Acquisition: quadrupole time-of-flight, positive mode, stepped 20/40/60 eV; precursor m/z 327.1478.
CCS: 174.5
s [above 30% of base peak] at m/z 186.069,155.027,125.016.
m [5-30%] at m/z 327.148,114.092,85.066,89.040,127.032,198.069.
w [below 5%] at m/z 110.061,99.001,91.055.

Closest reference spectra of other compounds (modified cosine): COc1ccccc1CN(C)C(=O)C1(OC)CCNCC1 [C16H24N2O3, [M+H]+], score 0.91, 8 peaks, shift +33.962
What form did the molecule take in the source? [M+H]+
Which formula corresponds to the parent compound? C16H23ClN2O3
Substructure-indicative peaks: 125.016 = chlorobenzyl; 91.055 = benzyl/tropylium
Substructure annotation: amide, methoxy, secondary amine, benzene ring, piperidine, aryl chloride
Give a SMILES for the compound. COc1ccc(Cl)cc1CN(C)C(=O)C1(OC)CCNCC1
